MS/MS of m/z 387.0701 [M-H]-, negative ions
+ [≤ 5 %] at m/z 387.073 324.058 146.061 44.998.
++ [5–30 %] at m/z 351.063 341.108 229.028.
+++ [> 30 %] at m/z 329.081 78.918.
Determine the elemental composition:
C19H21BrN2O2
Which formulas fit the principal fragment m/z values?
78.918 Br-
Instrument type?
Orbitrap ID-X
Energy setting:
NCE 20%
